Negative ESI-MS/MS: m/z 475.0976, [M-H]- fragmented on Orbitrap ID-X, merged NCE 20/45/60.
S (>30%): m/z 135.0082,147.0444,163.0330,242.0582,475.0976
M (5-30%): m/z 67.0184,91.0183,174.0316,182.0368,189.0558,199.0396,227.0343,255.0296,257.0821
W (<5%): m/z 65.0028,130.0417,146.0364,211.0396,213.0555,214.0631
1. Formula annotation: C25H20N2O6S
2. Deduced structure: COc1ccc(OC)c(C2C(C(=O)c3ccco3)=C(O)C(=O)N2c2nc3ccc(C)cc3s2)c1
